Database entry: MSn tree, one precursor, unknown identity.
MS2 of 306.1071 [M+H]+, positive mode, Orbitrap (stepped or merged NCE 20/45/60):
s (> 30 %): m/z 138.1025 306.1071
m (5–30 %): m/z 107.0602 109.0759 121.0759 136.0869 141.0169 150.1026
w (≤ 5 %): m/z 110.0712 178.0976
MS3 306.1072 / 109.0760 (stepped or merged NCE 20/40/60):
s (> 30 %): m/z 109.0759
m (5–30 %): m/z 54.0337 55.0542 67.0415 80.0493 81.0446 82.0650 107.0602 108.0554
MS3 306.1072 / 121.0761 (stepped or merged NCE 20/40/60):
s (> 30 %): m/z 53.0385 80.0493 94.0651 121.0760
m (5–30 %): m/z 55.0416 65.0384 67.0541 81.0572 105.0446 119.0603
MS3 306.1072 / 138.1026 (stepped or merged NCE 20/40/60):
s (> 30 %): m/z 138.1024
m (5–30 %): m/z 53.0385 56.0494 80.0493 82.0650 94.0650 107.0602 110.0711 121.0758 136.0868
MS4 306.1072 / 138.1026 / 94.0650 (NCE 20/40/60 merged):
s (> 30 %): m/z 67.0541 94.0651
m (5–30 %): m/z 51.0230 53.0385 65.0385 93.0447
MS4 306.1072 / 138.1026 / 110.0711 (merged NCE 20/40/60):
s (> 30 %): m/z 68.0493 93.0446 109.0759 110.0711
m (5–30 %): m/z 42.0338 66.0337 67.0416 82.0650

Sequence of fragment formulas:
C15H17FN3OS+, minus C9H8FNOS gives C6H9N2+
C15H17FN3OS+, minus C8H8FNOS gives C7H9N2+
C15H17FN3OS+, minus C8H5FOS gives C7H12N3+, minus CH4N2 gives C6H8N+
C15H17FN3OS+, minus C8H5FOS gives C7H12N3+, minus C2H4 gives C5H8N3+
Question: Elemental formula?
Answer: C15H16FN3OS
Question: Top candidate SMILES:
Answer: Cn1nc2c(c1NC(=O)CSc1ccc(F)cc1)CCC2
